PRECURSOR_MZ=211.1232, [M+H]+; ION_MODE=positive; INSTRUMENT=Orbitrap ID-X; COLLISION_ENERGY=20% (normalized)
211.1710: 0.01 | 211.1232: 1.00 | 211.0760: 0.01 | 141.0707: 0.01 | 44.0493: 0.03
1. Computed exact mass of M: 210.1157
2. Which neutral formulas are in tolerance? C14H14N2 (+1.1 ppm), C6H18N4O2S (+4.2 ppm), C11H15FN2O (-4.4 ppm)
3. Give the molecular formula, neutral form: C14H14N2
4. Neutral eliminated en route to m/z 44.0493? C12H9N
5. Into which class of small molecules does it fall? Benzenoids > Naphthalenes
6. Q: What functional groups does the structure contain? benzene ring
7. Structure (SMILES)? c1ccc2c(CC3=NCCN3)cccc2c1
8. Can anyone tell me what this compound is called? naphazoline
